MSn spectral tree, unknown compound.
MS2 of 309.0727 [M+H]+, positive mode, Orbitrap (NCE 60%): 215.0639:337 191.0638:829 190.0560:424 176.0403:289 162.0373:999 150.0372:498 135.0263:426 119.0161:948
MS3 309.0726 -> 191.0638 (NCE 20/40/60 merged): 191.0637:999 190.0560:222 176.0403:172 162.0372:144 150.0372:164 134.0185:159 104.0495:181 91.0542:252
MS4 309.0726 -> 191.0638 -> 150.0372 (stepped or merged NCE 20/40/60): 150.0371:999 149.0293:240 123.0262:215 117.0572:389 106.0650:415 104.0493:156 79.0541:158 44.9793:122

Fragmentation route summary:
C14H17N2O2S2+ -(C4H6O2S)-> C10H11N2S+ -(C2H3N)-> C8H8NS+
{"formula": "C14H16N2O2S2", "class": "Amines", "smiles": "CN(c1nc(-c2ccccc2)cs1)C1CCS(=O)(=O)C1", "name": "3-[methyl(4-phenyl(1,3-thiazol-2-yl))amino]thiolane-1,1-dione"}
